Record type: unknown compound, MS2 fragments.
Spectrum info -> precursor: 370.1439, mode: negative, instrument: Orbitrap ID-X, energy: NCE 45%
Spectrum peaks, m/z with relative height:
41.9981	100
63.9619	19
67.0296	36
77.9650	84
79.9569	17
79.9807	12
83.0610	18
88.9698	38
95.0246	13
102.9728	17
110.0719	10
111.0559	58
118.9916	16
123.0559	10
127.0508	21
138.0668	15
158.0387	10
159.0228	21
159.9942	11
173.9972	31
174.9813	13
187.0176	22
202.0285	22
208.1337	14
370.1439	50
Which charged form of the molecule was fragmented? [M-H]-
Write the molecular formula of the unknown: C16H25N3O5S
In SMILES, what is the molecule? CC(C)C1CC(CC(=O)NS(=O)(=O)c2cnn3c2OCCC3)CCO1
